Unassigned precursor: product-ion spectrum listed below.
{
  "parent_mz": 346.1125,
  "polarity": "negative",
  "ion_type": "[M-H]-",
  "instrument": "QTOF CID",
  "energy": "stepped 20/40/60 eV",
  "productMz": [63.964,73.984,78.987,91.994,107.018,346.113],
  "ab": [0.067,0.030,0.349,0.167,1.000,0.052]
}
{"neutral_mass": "347.1191", "precursor_ion": "C18H20NO4S-", "fragments": "107.018 C3H7O2S-, 91.994 C2H4O2S-, 78.987 CH3O2S-, 73.984 C2H2OS-, 63.964 O2S-", "formula": "C18H21NO4S", "rdbe": "9", "groups": "amide; benzene ring", "name": "2-methanesulfonyl-N-[1-(4-phenoxyphenyl)ethyl]propanamide", "smiles": "CC(NC(=O)C(C)S(C)(=O)=O)c1ccc(Oc2ccccc2)cc1"}
